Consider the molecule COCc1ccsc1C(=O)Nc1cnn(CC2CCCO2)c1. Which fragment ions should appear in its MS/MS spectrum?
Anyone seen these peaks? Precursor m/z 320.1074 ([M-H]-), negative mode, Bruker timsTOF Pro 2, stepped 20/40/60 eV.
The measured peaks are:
94.9963   0.047
108.0206   0.147
127.0221   0.627
192.0776   0.138
288.0822   0.078
320.1077   1.000
